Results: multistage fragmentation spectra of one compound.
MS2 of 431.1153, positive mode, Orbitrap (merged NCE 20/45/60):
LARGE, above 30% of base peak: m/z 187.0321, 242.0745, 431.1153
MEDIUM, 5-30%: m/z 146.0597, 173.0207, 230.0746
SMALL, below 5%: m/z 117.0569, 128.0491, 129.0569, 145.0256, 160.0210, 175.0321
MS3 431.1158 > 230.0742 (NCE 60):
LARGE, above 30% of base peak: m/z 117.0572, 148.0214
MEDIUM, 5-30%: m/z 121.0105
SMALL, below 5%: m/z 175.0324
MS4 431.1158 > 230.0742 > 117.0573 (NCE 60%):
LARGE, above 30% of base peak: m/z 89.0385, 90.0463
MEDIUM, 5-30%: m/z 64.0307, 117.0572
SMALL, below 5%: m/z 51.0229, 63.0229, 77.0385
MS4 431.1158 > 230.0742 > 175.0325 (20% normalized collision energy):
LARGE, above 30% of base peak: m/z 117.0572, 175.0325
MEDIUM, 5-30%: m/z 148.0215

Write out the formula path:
C21H18F3N4OS+ -(C9H6F3NO)-> C12H12N3S+ -(C4H5N2S)-> C8H7N+
C21H18F3N4OS+ -(C9H6F3NO)-> C12H12N3S+ -(C3H5N)-> C9H7N2S+
Question: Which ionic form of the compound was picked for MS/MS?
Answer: [M+H]+
Question: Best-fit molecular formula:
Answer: C21H17F3N4OS
Question: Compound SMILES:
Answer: CCc1nn2c(CNC(=O)c3ccc(C(F)(F)F)cc3)c(-c3ccccc3)nc2s1
Question: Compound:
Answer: N-({2-ETHYL-6-PHENYLIMIDAZO[2,1-B][1,3,4]THIADIAZOL-5-YL}METHYL)-4-(TRIFLUOROMETHYL)BENZAMIDE
